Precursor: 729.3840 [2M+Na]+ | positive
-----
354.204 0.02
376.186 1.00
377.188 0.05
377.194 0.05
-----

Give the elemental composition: C18H23N7O
Which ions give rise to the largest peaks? 376.186 C18H23N7NaO+
Instrument: Bruker timsTOF Pro 2
CE: 40 eV
Collision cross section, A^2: 248.8
